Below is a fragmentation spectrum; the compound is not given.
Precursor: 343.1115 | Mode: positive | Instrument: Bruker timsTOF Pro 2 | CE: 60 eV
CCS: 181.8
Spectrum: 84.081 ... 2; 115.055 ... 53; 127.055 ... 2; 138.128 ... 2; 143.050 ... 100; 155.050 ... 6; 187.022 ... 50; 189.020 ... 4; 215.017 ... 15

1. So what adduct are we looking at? [M+H]+
2. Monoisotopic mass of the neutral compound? 342.1038
3. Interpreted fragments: 215.017 C12H7O2S+, 187.022 C11H7OS+
4. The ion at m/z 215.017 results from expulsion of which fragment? C6H12N2O
5. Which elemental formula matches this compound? C18H18N2O3S
6. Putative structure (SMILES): O=C(NC1CCCCNC1=O)c1cc2c(s1)-c1ccccc1OC2
